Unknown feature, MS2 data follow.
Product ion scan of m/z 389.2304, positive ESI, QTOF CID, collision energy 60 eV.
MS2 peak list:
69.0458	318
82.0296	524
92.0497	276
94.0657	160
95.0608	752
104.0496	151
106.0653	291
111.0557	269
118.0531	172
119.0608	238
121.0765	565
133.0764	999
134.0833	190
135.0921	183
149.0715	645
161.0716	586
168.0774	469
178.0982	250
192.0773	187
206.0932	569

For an [M+H]+ ion, the uncharged species has mass 389.2304 - 1.0073 = 388.2231 Da.
There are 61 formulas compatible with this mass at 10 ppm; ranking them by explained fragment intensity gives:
C19H28N6O3 +2.2 ppm, 93%
C13H29N10O2P +4.8 ppm, 93%
C14H29ClN10O +4.4 ppm, 86%
C16H29FN6O4 -0.8 ppm, 76%
C17H33N4O4P -2.1 ppm, 76%
Candidate C19H28N6O3 preferred (+2.2 ppm, RDBE 9); candidates such as C13H29N10O2P achieve the same coverage only with more heteroatom kinds.
Fragment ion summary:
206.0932 C10H12N3O2+, loss of C9H17N3O
161.0716 C9H9N2O+, loss of C10H20N4O2
149.0715 C8H9N2O+, loss of C11H20N4O2
133.0764 C8H9N2+, loss of C11H20N4O3
95.0608 C5H7N2+, loss of C14H22N4O3
Putative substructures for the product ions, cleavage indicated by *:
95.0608 *C(*)c1cnn(C)c1
So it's C1(CNc2cc(=O)n(C)c(=O)n2C)CC(=O)N(C(C)(C)C)C1c1cnn(C)c1, which fits C19H28N6O3.
